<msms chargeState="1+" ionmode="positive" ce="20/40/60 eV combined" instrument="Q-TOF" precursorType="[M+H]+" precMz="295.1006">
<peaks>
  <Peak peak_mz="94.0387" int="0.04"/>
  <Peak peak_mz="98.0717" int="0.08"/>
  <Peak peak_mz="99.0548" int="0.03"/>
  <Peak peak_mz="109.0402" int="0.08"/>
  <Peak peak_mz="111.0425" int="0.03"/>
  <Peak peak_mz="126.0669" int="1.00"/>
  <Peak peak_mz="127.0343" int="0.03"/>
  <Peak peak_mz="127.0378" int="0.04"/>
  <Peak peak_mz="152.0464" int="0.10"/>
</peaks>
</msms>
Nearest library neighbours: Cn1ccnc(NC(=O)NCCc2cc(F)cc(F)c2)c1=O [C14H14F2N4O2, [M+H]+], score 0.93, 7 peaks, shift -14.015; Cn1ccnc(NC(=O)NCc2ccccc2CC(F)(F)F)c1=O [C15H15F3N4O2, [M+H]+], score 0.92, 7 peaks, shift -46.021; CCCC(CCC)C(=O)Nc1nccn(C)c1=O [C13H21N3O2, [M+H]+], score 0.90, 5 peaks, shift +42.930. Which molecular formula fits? C13H12F2N4O2. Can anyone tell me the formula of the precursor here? C13H13F2N4O2+. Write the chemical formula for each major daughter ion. 152.0464 C6H6N3O2+; 109.0402 C5H5N2O+; 98.0717 C4H8N3+; 94.0387 C4H4N3+. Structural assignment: c1(F)ccc(F)cc1CNC(=O)Nc1nccn(C)c1=O.
